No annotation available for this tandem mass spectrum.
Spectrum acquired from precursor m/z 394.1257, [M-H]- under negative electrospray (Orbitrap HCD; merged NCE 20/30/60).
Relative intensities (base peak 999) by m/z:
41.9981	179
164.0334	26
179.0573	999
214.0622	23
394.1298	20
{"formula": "C18H17N7O4", "smiles": "N1C(=O)NC(CNC(=O)c2ccc(-n3cc[nH]c3=O)cc2)(c2nccn2C)C1=O"}
